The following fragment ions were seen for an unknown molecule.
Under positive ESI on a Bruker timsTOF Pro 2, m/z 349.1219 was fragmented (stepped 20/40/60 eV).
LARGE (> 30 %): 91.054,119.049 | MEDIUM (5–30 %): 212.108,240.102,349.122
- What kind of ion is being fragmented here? [M+H]+
- State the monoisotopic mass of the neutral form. 348.1144
- What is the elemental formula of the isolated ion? C17H21N2O4S+
- Annotate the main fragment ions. 240.102 C15H14NO2+; 119.049 C8H7O+; 91.054 C7H7+
- m/z 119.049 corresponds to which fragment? C8H7O+
- Anyone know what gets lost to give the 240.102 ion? C2H7NO2S
- Provide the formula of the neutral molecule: C17H20N2O4S
- RDBE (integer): 9
- What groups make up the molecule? amide, methoxy, sulfonamide, benzene ring
- Compound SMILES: COc1ccc(NC(=O)c2cccc(C)c2)cc1S(=O)(=O)N(C)C
- Structure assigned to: N-[3-(dimethylsulfamoyl)-4-methoxyphenyl]-3-methylbenzamide
